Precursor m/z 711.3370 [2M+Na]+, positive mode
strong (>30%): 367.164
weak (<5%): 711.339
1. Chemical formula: C19H24N2O4
2. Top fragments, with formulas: 367.164 C19H24N2NaO4+
3. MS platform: Bruker timsTOF Pro 2
4. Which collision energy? 20/40/60 eV combined
5. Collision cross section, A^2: 254.0
